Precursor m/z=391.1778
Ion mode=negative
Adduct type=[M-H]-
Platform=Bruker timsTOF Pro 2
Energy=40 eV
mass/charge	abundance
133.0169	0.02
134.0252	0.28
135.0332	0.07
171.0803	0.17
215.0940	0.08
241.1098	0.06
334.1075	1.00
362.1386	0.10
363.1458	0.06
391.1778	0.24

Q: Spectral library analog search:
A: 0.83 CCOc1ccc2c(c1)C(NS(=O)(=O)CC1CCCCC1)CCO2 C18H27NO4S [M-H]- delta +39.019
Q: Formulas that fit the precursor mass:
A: C22H24N4O3 (+0.6 ppm), C18H29FO8 (+1.1 ppm), C17H33ClF3O2P (-2.0 ppm); 92 CHNOPSFCl formulas within 10 ppm
Q: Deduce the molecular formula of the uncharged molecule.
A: C22H24N4O3
Q: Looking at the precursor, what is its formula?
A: C22H23N4O3-
Q: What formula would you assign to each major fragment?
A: 362.1386 C20H18N4O3-; 334.1075 C18H14N4O3-; 215.0940 C11H11N4O-
Q: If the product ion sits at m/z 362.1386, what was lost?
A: C2H5
Q: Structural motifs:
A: amide, benzene ring
Q: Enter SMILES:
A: CCOc1ccc2c(c1)C(NC(=O)c1ccc(-c3n[nH]c(CC)n3)cc1)CCO2
